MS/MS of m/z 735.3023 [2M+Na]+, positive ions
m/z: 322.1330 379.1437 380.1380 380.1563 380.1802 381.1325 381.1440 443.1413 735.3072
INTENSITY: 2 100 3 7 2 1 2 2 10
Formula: C20H24N2O2S. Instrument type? Bruker timsTOF Pro 2. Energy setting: 20 eV. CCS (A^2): 275.9.
